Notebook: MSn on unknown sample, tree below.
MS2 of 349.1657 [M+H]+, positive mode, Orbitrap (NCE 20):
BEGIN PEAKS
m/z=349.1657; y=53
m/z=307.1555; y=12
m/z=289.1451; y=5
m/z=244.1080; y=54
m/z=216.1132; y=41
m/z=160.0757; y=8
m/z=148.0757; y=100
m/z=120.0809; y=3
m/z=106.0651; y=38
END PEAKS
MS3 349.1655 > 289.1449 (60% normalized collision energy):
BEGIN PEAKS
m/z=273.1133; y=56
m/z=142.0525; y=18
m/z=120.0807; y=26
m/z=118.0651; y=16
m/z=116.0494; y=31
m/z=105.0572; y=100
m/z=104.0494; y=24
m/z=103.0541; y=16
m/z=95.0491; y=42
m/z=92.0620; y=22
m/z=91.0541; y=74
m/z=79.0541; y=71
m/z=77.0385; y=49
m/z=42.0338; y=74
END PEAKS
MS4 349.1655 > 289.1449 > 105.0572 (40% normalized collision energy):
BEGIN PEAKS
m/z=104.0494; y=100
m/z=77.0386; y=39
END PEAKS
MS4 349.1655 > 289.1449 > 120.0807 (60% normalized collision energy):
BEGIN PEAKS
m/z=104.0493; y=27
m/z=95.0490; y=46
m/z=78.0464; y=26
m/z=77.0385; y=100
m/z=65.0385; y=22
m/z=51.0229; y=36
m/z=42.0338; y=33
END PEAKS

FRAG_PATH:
C20H21N4O2+ -(C2H4O2)-> C18H17N4+ -(C11H10N3)-> C7H7N+
C20H21N4O2+ -(C2H4O2)-> C18H17N4+ -(C10H7N3)-> C8H10N+
Q: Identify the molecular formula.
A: C20H20N4O2
Q: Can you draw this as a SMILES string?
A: CN(C)c1cccc(-c2nc(C3CC(=O)N(c4ccccc4)C3)no2)c1
